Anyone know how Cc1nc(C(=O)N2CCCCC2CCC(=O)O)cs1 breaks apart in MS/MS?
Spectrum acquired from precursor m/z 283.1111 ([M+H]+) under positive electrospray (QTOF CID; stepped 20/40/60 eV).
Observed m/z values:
m/z 84.975: 2.5
m/z 98.006: 9.4 <C4H4NS+>
m/z 123.081: 3.0 <C8H11O+>
m/z 126.001: 100.0 <C5H4NOS+>
m/z 140.107: 2.3 <C8H14NO+>
m/z 247.090: 2.4 <C13H15N2OS+>
m/z 265.101: 10.9 <C13H17N2O2S+>
m/z 283.111: 10.3 <C13H19N2O3S+>
CCS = 161.3
